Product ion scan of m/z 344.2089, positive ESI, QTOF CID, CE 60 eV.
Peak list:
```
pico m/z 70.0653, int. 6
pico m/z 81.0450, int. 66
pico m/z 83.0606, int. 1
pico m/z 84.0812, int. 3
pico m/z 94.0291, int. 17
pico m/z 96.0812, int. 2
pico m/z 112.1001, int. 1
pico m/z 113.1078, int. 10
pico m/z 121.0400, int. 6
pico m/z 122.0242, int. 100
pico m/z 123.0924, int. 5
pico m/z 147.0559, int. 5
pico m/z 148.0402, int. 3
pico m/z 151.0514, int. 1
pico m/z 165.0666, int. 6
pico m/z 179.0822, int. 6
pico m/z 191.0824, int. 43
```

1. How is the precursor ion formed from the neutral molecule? [M+H]+
2. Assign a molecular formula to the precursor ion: C18H26N5O2+
3. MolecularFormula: C18H25N5O2
4. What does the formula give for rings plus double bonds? 9
5. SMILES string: CC(C)n1ccnc1CN1CCCN(C(=O)c2cccnc2O)CC1
6. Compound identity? 3-(4-{[1-(propan-2-yl)-1H-imidazol-2-yl]methyl}-1,4-diazepane-1-carbonyl)pyridin-2-ol
